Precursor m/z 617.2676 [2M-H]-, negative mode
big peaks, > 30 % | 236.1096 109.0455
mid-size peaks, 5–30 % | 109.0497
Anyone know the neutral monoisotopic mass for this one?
309.1376
Identify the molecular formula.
C16H20FNO4
Product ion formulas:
236.1096 C13H15FNO2-, 109.0455 C7H6F-
Does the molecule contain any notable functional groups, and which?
carboxylic acid; amide; benzene ring; aryl fluoride
Report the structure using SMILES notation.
Cc1ccc(F)c(C(=O)N(CCC(=O)O)C2CCOCC2)c1
Instrument:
Bruker timsTOF Pro 2
Collision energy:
60 eV
CCS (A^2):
241.5
